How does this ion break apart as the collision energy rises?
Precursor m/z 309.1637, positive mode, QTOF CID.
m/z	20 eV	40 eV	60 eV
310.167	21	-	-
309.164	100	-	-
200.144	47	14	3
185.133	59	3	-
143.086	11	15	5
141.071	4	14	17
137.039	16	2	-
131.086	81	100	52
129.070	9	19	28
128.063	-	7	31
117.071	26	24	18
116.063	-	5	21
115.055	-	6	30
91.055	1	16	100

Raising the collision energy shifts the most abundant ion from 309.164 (C16H25N2O2S+) to 91.055 (C7H7+).
adduct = [M+H]+
fragments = 200.144 C14H18N+, 185.133 C14H17+, 143.086 C11H11+, 141.071 C11H9+, 131.086 C10H11+, 129.070 C10H9+, 128.063 C10H8+, 117.071 C9H9+
formula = C16H24N2O2S
smiles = CN(C)S(=O)(=O)N1CCCC1C1CCCc2ccccc21
name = N,N-dimethyl-2-(1,2,3,4-tetrahydronaphthalen-1-yl)pyrrolidine-1-sulfonamide
